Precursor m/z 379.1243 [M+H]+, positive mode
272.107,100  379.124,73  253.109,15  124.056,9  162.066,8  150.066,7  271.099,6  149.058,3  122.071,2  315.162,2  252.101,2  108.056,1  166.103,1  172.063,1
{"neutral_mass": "378.1162", "formula": "C17H19FN4O3S", "precursor_ion": "C17H20FN4O3S+", "smiles": "CC(C)S(=O)(=O)N(Cc1cc(-c2cnn(C)c2)no1)c1ccccc1F", "name": "N-(2-fluorophenyl)-N-{[3-(1-methyl-1H-pyrazol-4-yl)-1,2-oxazol-5-yl]methyl}propane-2-sulfonamide", "instrument": "Bruker timsTOF Pro 2", "collision_energy": "20 eV", "ccs": "189.8"}
